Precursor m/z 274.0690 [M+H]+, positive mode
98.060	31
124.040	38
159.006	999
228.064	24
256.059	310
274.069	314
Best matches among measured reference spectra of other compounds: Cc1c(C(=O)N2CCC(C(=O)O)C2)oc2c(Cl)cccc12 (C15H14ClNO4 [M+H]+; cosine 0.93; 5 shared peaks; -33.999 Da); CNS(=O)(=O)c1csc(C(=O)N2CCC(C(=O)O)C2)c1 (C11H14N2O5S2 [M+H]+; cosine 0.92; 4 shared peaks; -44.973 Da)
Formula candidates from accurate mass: C7H16NO8P (+1.4 ppm), C12H10F3NO3 (+1.6 ppm), C9H11F4NO4 (-2.6 ppm), C8H9F2N7S (+3.3 ppm), C6H13ClFN5O4 (-8.4 ppm); 30 CHNOPSFCl formulas within 10 ppm
Determine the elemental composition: C12H10F3NO3
Major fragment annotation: 256.059 C12H9F3NO2+, 159.006 C7H2F3O+, 124.040 C6H6NO2+, 98.060 C5H8NO+
Which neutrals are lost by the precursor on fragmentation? H2O (water) to 256.059
List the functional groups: carboxylic acid; amide; benzene ring; pyrrolidine; aryl fluoride
Give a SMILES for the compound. O=C(O)C1CCN(C(=O)c2ccc(F)c(F)c2F)C1
Instrument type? Bruker timsTOF Pro 2
Which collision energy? 20 eV
Collision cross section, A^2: 151.8
